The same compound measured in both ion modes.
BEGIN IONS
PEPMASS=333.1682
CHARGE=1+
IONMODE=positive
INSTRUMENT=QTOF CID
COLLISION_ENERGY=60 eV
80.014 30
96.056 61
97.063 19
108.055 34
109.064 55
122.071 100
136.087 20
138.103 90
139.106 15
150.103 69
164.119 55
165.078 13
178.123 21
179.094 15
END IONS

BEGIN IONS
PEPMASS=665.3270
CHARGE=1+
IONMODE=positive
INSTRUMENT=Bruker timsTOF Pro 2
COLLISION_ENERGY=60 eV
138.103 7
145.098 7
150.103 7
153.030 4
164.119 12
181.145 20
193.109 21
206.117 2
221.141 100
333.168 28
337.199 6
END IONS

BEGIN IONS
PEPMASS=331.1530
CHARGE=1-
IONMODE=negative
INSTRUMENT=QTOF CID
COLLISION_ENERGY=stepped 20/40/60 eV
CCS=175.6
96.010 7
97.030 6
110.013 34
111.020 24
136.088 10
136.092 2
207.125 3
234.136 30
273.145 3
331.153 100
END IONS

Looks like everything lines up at 332.1609 from 333.1682 as [M+H]+, 332.1599 from 665.3270 as [2M+H]+, 332.1603 from 331.1530 as [M-H]- neutral.
1. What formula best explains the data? C15H20N6O3
2. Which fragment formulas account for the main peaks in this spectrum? from the [M-H]- precursor, 136.088 C7H10N3-; 111.020 C4H3N2O2-; 96.010 C4H2NO2-
3. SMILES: C(C)(NC(=O)Cn1[nH]c(=O)ccc1=O)c1nnc2n1CCCCC2
